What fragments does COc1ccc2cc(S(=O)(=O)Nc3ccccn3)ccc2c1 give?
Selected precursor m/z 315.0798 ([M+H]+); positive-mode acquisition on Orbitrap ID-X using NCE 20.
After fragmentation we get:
BEGIN PEAKS
157.0066  31 "C5H5N2O2S+"
157.0649  81 "C11H9O+"
158.0726  48 "C11H10O+"
173.0598  112
175.0755  38
185.0710  107
221.0268  295 "C11H9O3S+"
249.1024  203
251.1182  38
315.0800  999 "C16H15N2O3S+"
END PEAKS
